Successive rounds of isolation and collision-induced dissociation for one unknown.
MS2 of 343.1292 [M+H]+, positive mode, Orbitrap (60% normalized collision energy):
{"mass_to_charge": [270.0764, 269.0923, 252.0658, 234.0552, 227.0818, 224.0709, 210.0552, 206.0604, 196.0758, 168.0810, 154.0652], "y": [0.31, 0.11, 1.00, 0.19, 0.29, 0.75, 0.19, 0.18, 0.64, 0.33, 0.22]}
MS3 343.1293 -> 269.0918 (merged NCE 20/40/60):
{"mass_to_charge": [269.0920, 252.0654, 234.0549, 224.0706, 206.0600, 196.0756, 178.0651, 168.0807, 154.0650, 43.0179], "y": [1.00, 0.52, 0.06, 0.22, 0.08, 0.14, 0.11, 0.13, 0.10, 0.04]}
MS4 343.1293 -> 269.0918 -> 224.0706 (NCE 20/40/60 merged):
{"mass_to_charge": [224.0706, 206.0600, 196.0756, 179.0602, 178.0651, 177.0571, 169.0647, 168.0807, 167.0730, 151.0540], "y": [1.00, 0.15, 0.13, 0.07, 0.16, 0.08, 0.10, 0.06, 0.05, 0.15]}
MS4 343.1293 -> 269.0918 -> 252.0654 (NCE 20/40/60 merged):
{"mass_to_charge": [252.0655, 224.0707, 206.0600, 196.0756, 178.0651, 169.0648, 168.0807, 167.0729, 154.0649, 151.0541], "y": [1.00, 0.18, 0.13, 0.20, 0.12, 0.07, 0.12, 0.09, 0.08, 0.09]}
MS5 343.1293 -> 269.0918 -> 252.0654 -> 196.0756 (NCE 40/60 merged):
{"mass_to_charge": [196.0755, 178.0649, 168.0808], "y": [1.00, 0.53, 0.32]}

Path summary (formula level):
C18H19N2O5+ -(C3H6O2)-> C15H13N2O3+ -(CH3NO)-> C14H10NO2+
C18H19N2O5+ -(C3H6O2)-> C15H13N2O3+ -(H3N)-> C15H10NO3+ -(C2O2)-> C13H10NO+
1. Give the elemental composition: C18H18N2O5
2. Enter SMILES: CCOC(=O)C1=C(N)OC(C)=C(C(C)=O)C12C(=O)Nc1ccccc12
